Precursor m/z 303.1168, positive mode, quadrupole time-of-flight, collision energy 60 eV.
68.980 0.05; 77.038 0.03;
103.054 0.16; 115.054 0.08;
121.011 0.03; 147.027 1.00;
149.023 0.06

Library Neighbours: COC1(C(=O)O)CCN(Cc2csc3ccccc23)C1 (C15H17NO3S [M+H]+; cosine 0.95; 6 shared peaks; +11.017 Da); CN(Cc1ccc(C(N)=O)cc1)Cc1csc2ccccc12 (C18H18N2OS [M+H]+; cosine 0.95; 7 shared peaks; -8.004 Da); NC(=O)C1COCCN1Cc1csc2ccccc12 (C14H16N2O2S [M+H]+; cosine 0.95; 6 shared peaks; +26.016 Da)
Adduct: [M+H]+
Candidate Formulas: C12H21ClF2O4 (-0.4 ppm), C16H15F5 (+0.4 ppm), C16H18N2O2S (+2.1 ppm), C21H15FO (-3.9 ppm), C13H17ClF2N4 (-4.8 ppm); 49 CHNOPSFCl formulas within 10 ppm
Formula: C16H18N2O2S
Fragments: 147.027 C9H7S+; 77.038 C6H5+
Diagnostic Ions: 77.038 = phenyl
Smiles: CN1CC(C(=O)N(C)Cc2csc3ccccc23)CC1=O
